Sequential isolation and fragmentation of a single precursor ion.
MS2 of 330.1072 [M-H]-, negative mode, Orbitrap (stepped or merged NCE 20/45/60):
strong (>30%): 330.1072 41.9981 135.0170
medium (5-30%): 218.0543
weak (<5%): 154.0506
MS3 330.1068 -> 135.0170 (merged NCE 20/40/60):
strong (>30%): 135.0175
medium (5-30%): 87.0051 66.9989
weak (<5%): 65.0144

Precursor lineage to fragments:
C14H15F3N3O3- -(C10H13NO3)-> C4H2F3N2-
Best-fit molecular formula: C14H16F3N3O3. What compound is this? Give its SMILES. O=C(NCC1(C(=O)O)CCC1)c1cc(C(F)(F)F)nn1C1CC1.
